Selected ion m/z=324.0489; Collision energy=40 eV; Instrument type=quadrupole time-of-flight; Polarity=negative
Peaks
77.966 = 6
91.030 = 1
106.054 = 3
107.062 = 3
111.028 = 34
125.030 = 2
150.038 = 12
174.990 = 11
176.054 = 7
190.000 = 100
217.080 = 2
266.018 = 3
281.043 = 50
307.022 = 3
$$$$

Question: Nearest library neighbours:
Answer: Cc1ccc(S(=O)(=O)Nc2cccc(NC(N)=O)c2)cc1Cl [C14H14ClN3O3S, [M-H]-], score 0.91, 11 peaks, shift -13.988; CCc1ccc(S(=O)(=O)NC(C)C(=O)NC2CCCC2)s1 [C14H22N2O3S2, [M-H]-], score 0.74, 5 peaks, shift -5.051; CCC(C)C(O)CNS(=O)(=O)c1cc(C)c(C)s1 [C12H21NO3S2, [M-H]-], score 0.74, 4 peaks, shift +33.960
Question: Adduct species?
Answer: [M-H]-
Question: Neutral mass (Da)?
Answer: 325.0555
Question: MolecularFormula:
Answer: C13H15N3O3S2
Question: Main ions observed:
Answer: 281.043 C12H13N2O2S2-; 190.000 C6H8NO2S2-; 174.990 C6H7O2S2-; 111.028 C6H7S-; 77.966 NO2S-
Question: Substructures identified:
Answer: aniline nitrogen, sulfonamide, urea, benzene ring, thiophene
Question: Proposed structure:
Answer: CCc1ccc(S(=O)(=O)Nc2cccc(NC(N)=O)c2)s1
